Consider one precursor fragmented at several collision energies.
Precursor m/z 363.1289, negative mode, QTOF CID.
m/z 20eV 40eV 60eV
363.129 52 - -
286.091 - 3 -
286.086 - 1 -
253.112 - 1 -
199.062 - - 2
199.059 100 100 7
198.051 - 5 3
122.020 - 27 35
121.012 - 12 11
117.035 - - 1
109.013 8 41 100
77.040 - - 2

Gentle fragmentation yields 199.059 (C13H11S-) as the main ion, while stronger fragmentation makes 109.013 (C6H5S-) the main ion.
Adduct: [M-H]-
Formula: C20H20N4OS
Smiles: O=C(NCc1nnc2n1CCC2)C(Sc1ccccc1)c1ccccc1
